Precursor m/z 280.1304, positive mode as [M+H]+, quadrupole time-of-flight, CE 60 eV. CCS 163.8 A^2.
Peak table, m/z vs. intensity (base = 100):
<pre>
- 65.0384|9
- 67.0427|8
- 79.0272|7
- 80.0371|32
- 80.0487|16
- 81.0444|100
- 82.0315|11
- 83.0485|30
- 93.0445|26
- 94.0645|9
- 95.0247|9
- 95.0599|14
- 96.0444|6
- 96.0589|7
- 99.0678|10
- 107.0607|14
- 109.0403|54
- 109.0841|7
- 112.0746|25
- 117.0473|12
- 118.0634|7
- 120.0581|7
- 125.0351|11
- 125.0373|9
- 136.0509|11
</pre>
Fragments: 109.0403 C5H5N2O+; 81.0444 C4H5N2+; 80.0371 C4H4N2+
Formula: C13H17N3O4
Groups: carboxylic acid, amide
Smiles: O=C(O)CCN(CC1CCCO1)C(=O)c1ccnnc1
